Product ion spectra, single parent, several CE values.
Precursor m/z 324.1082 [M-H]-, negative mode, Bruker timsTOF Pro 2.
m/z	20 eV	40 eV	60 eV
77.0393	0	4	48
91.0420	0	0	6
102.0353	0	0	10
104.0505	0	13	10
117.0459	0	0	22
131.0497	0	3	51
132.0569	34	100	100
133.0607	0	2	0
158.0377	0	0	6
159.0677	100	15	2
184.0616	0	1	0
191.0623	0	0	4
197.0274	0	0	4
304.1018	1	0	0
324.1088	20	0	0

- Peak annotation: 159.0677 C8H7N4-, 77.0393 C6H5-
- So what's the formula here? C14H14F3N5O
- Assigned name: rac-1-(2-phenyl-2H-1,2,3-triazol-4-yl)-3-{[(1R,2R)-2-(trifluoromethyl)cyclopropyl]methyl}urea
- Top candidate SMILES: O=C(NCC1CC1C(F)(F)F)Nc1cnn(-c2ccccc2)n1
